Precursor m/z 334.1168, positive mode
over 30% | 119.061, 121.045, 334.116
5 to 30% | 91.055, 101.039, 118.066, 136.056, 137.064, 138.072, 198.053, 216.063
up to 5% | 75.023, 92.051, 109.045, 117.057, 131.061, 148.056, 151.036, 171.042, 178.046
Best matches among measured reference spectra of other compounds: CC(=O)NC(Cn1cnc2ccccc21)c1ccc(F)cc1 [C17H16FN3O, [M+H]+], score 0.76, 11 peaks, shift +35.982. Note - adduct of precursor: [M+H]+. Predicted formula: C17H14F3N3O. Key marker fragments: 91.055 = benzyl/tropylium. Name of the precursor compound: N-[2-(1H-1,3-benzodiazol-1-yl)-1-(4-fluorophenyl)ethyl]-2,2-difluoroacetamide. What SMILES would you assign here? O=C(NC(Cn1cnc2ccccc21)c1ccc(F)cc1)C(F)F. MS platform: Bruker timsTOF Pro 2. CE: 20/40/60 eV combined. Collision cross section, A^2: 173.3.
